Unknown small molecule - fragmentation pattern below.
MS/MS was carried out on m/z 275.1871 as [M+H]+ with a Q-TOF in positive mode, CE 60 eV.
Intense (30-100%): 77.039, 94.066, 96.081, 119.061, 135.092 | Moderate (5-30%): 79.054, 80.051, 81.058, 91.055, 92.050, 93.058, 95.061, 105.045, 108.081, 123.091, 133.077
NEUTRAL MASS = 274.1794
PRECURSOR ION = C15H23N4O+
FRAGMENTS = 135.092 C8H11N2+; 119.061 C7H7N2+; 94.066 C6H8N+
FORMULA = C15H22N4O
RDBE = 7
GROUPS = amide, secondary amine, pyrrolidine, pyrazole
SMILES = Cn1nc(C2CC2)cc1CNC(=O)C12CCC1CNC2
NAME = rac-(1R,5R)-N-[(3-cyclopropyl-1-methyl-1H-pyrazol-5-yl)methyl]-3-azabicyclo[3.2.0]heptane-1-carboxamide
